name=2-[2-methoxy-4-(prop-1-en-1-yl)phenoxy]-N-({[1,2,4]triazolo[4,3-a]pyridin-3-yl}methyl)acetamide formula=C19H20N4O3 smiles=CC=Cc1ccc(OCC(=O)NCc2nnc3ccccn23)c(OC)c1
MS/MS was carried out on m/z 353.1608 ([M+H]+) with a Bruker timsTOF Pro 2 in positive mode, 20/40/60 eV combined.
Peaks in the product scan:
peak 78.034 / 13
peak 93.045 / 15
peak 120.056 / 29 [C6H6N3+]
peak 132.056 / 95 [C7H6N3+]
peak 133.064 / 84 [C9H9O+]
peak 147.067 / 52 [C7H7N4+]
peak 149.082 / 14 [C7H9N4+]
peak 159.043 / 8 [C10H7O2+]
peak 160.051 / 23 [C8H6N3O+]
peak 161.082 / 6 [C8H9N4+]
peak 162.069 / 16
peak 177.096 / 4
peak 189.077 / 8 [C9H9N4O+]
peak 190.085 / 16 [C11H12NO2+]
peak 325.167 / 9 [C18H21N4O2+]
peak 353.161 / 100 [C19H21N4O3+]
Ion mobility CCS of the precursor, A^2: 178.7
